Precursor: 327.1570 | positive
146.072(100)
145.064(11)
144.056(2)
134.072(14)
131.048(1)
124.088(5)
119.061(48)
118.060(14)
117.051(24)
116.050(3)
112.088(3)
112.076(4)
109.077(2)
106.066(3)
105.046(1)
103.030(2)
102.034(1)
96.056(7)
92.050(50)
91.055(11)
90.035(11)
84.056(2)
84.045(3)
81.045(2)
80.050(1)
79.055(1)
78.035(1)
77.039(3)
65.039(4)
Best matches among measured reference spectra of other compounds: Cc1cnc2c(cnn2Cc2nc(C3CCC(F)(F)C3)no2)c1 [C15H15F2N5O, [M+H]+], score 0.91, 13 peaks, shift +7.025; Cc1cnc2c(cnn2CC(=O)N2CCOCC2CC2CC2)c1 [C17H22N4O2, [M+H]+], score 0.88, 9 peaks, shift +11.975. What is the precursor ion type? [M+H]+. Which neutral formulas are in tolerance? C11H21F3N6S (-1.0 ppm), C16H18N6O2 (+1.8 ppm), C12H23FN2O7 (+2.4 ppm), C13H22ClF3N4 (+3.7 ppm), C17H27O2PS (+8.5 ppm); 47 CHNOPSFCl formulas within 10 ppm. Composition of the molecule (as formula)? C16H18N6O2. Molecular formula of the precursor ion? C16H19N6O2+. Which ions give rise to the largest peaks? 146.072 C8H8N3+, 134.072 C7H8N3+, 124.088 C6H10N3+, 112.076 C6H10NO+, 92.050 C6H6N+, 65.039 C5H5+. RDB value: 11. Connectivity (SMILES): CCN1CC(c2noc(Cn3ncc4cc(C)cnc43)n2)CC1=O. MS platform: Bruker timsTOF Pro 2. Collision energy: 60 eV. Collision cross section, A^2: 171.8.
